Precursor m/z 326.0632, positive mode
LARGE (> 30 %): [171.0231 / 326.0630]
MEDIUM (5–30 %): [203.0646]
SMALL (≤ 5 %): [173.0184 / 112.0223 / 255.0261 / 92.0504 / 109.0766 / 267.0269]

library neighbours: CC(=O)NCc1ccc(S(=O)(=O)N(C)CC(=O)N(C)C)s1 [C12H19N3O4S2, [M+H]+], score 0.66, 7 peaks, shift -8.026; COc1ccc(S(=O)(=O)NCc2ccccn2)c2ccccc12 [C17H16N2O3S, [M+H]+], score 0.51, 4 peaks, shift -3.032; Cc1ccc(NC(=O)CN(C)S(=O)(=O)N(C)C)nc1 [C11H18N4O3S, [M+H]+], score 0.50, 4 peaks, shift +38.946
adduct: [M+H]+
candidate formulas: C13H15N3O3S2 (+1.4 ppm), C11H20NO4PS2 (-3.7 ppm), C10H13F2N3O5S (+4.7 ppm), C7H18Cl2FN5O2S (+5.2 ppm); 81 CHNOPSFCl formulas within 10 ppm
formula: C13H15N3O3S2
fragments: 171.0231 C6H7N2O2S+, 112.0223 C5H6NS+
rdbe: 8
groups: amide, sulfonamide, pyridine, thiophene
smiles: CC(=O)NCc1ccc(S(=O)(=O)NCc2ccccn2)s1
instrument: Bruker timsTOF Pro 2
collision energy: 20 eV
ccs: 166.3
